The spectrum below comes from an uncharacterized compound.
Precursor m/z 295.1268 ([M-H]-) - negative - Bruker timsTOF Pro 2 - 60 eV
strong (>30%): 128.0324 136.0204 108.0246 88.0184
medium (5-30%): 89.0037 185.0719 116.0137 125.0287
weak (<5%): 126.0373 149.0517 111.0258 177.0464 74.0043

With [M-H]- as the ion type, we get M = 295.1268 + 1.0073 = 296.1341.
26 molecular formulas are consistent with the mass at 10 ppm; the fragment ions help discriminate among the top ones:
C8H18F2N8S -0.8 ppm, 84%
C15H18F2N2O2 +1.5 ppm, 100%
C18H17FN2O +5.4 ppm, 68%
C15H21FN2OS -6.0 ppm, 68%
Fragment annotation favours C15H18F2N2O2, with a +1.5 ppm error and RDBE of 7.
How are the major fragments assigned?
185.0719 C11H9N2O-, loss of C4H8F2O
136.0204 C7H3FNO-, loss of C8H14FNO
128.0324 C6H4F2N-, loss of C9H13NO2
108.0246 C6H3FN-, loss of C9H14FNO2
88.0184 C6H2N-, loss of C9H15F2NO2
Annotated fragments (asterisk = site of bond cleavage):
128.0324 *Nc1cc(F)ccc1F
Spectrum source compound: C(=O)(C(C)C)N1CCCC1C(=O)Nc1cc(F)ccc1F, C15H18F2N2O2.
